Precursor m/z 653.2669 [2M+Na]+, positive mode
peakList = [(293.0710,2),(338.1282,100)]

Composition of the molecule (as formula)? C17H18FN3O2. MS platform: Bruker timsTOF Pro 2. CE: 40 eV. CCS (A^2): 242.3.
